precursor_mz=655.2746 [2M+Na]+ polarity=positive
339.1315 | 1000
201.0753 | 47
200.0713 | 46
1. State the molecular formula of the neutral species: C17H20N2O4
2. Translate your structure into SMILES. o1cccc1CN(Cc1ccco1)C(=O)NC1CC2CCC1O2
3. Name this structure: 1,1-bis[(furan-2-yl)methyl]-3-{7-oxabicyclo[2.2.1]heptan-2-yl}urea
4. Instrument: Bruker timsTOF Pro 2
5. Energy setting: 60 eV
6. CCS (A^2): 248.2
